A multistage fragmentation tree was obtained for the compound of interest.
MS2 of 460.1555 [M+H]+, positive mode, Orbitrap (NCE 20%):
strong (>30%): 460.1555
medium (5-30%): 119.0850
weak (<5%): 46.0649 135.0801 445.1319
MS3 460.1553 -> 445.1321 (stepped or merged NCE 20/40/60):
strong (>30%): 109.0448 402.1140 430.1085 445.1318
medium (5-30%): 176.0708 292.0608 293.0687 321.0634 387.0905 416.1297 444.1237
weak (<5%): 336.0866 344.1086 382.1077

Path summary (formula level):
C27H23FNO5+ -(CH3)-> C26H20FNO5+
Suggest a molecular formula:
C27H22FNO5
Write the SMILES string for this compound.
COc1ccc2c(Cc3ccccc3F)c3n(c(=O)c2c1OC)CCc1cc2c(cc1-3)OCO2
Name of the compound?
KRN5
